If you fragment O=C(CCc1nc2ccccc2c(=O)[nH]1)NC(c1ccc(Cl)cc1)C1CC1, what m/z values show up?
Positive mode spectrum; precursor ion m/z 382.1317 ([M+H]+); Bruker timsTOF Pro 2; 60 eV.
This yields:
S >30%: m/z 125.0157 [C7H6Cl+],129.0702 [C10H9+],130.0780 [C10H10+],173.0714 [C10H9N2O+]
M 5-30%: m/z 115.0545 [C9H7+],127.0548 [C10H7+],128.0624 [C10H8+],165.0465 [C10H10Cl+]
W <5%: m/z 89.0386 [C7H5+],92.0497 [C6H6N+],120.0444,132.0446 [C8H6NO+],137.0159 [C8H6Cl+],150.0234 [C9H7Cl+],155.0610 [C10H7N2+],201.0658 [C11H9N2O2+]
